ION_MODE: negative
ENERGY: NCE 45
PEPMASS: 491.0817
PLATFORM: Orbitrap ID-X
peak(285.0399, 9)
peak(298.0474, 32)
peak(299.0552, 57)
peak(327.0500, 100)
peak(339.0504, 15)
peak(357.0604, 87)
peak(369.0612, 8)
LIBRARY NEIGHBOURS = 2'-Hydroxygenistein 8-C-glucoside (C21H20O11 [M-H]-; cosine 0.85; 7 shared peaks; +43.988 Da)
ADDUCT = [M-H]-
NEUTRAL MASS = 492.0904
FORMULA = C22H20O13
PRECURSOR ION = C22H19O13-
FRAGMENTS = 357.0604 C18H13O8-, 339.0504 C18H11O7-, 327.0500 C17H11O7-, 299.0552 C16H11O6-, 298.0474 C16H10O6-
CLASS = Anthracenes
GROUPS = carboxylic acid, ketone, phenol, alcohol, benzene ring
SMILES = Cc1c(C(=O)O)c(O)cc2c1C(=O)c1c(O)c(C3OC(CO)C(O)C(O)C3O)c(O)c(O)c1C2=O
NAME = Carminic acid
